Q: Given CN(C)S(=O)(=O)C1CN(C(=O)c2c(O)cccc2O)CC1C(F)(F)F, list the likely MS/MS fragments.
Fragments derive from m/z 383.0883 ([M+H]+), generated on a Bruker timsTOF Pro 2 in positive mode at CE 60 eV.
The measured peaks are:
  Peak m/z         RA annotation
--------------------------------
    81.034       0.21     C5H5O+
    91.035       0.03    C4H5F2+
    98.040       0.08
   107.013       0.06    C6H3O2+
   109.028       0.09    C6H5O2+
   137.024       1.00
   138.053       0.24   C5H7F3N+
   202.015       0.05
CCS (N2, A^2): 174.5
